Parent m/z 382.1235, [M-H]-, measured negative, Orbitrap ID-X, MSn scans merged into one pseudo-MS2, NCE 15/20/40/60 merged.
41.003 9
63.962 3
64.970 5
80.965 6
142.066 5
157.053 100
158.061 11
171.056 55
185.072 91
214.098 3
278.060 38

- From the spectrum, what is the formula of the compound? C20H21N3O3S
- Assigned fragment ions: 278.060 C12H12N3O3S-; 185.072 C11H9N2O-; 171.056 C10H7N2O-
- Key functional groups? sulfonamide, benzene ring
- Assigned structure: O=c1ccc(-c2ccccc2)nn1CCNS(=O)(=O)CCc1ccccc1
